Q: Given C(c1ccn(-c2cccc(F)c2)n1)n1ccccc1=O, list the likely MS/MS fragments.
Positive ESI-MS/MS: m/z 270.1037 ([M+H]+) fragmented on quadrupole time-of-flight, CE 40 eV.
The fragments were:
high, > 30 % at m/z 175.068 [C10H8FN2+].
mid, 5–30 % at m/z 148.057,135.049,134.041,95.030 [C6H4F+].
low, ≤ 5 % at m/z 128.050,122.041,174.060 [C10H7FN2+],146.041 [C9H5FN+],155.061 [C10H7N2+].
